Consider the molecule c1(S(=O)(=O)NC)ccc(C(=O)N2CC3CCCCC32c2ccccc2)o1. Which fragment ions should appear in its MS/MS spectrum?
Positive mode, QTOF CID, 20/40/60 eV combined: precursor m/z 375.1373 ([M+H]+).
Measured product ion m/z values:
m=188.0017 h=999 = C6H6NO4S+; m=129.0702 h=611 = C10H9+; m=171.1173 h=603 = C13H15+; m=217.0282 h=442; m=91.0544 h=365 = C7H7+; m=205.0281 h=220 = C14H5O2+; m=124.0398 h=146 = C6H6NO2+; m=68.0494 h=129; m=117.0702 h=119 = C9H9+; m=375.1379 h=116 = C19H23N2O4S+; m=128.0623 h=113 = C10H8+; m=143.0857 h=111 = C11H11+
